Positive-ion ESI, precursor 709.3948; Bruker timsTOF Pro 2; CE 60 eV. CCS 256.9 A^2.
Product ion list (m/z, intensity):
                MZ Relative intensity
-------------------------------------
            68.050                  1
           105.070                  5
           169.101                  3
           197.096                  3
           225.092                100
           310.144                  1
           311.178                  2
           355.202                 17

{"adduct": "[2M+H]+", "neutral_mass": "354.1943", "precursor_ion": "C42H53N4O6+", "fragments": "355.202 C21H27N2O3+, 225.092 C15H13O2+, 105.070 C8H9+", "formula": "C21H26N2O3", "rdbe": "10", "groups": "amide, alcohol, tertiary amine, benzene ring, pyrrolidine", "smiles": "Cc1cccc(COc2cccc(C(=O)N3CC(O)C(N(C)C)C3)c2)c1"}
